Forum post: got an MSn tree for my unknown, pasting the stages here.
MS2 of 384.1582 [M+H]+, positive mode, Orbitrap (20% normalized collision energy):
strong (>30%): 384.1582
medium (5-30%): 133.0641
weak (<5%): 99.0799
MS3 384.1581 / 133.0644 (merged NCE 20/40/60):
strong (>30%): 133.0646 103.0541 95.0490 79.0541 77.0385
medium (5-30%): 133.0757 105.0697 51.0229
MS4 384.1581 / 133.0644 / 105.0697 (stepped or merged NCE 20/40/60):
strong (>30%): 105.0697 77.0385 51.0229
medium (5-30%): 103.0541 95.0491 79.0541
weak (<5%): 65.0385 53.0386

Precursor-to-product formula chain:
C20H23ClN5O+, minus C11H14ClN5 gives C9H9O+, minus CO gives C8H9+
formula: C20H22ClN5O
smiles: CCc1ccc(C(=O)N2CCCN(c3nnc4ccc(Cl)cn34)CC2)cc1
name: 1-{6-CHLORO-[1,2,4]TRIAZOLO[4,3-A]PYRIDIN-3-YL}-4-(4-ETHYLBENZOYL)-1,4-DIAZEPANE
